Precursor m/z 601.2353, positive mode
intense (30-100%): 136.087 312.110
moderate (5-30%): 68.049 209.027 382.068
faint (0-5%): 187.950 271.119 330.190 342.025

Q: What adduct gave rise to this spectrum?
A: [2M+Na]+
Q: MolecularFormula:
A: C15H16FN3O2
Q: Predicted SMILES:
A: Cc1cc(F)cc(C(=O)OCc2nnc(C)n2C2CC2)c1
Q: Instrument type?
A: Bruker timsTOF Pro 2
Q: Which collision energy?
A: 60 eV
Q: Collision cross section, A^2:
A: 235.8
